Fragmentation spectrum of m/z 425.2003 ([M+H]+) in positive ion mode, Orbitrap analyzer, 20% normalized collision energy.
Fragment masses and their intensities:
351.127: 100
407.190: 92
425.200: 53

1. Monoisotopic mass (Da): 424.1918
2. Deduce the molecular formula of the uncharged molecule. C25H29ClN2O2
3. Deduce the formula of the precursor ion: C25H30ClN2O2+
4. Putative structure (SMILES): COc1ccccc1-n1nc(C2CC(C)(C)OC(C)(C)C2)cc1-c1ccc(Cl)cc1
5. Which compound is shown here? Cav 2.2 blocker 1
